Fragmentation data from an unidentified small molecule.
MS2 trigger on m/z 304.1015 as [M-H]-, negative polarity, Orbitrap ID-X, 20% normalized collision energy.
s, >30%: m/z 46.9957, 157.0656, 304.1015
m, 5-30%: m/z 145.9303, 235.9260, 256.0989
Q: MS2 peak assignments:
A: 256.0989 C15H14NO3-; 157.0656 C11H9O-; 46.9957 CH3S-
Q: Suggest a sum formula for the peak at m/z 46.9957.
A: CH3S-
Q: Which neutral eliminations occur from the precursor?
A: CH4S (methanethiol) to 256.0989
Q: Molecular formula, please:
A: C16H19NO3S
Q: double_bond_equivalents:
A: 8
Q: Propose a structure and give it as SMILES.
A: CSCCC(NCc1ccc(-c2ccccc2)o1)C(=O)O
Q: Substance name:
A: N-[(5-phenylfuran-2-yl)methyl]methionine
